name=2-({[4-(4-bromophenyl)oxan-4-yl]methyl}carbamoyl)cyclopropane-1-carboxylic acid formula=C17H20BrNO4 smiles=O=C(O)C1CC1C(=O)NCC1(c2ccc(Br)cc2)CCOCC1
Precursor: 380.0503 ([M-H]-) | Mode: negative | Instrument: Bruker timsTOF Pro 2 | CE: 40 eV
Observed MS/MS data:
{78.9185, 999} {123.0321, 36} {156.1027, 41} {157.1044, 47} {239.0074, 78} {262.1243, 463} {362.0407, 26} {380.0485, 32}
Ion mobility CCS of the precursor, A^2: 189.1
